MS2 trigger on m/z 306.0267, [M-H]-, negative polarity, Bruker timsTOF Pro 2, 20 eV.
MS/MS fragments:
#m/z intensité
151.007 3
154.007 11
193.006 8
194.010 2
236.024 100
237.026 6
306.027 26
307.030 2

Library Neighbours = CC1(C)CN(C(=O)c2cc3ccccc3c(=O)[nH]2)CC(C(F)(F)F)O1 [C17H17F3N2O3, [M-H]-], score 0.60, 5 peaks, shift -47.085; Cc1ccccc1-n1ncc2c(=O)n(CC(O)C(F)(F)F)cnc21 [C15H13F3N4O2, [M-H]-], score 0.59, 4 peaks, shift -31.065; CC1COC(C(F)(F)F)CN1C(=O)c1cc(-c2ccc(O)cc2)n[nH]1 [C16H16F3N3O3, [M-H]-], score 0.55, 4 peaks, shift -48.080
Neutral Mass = 307.0335
Candidate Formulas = C11H9ClF3N3O2 (+1.4 ppm), C9H5F4N5O3 (+3.7 ppm), C8H11Cl2N7O2 (-3.8 ppm); 65 CHNOPSFCl formulas within 10 ppm
Formula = C11H9ClF3N3O2
Precursor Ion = C11H8ClF3N3O2-
Smiles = C(F)(F)(F)C(O)CNc1nnc(-c2cccc(Cl)c2)o1
Name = (2R)-3-{[5-(3-chlorophenyl)-1,3,4-oxadiazol-2-yl]amino}-1,1,1-trifluoropropan-2-ol
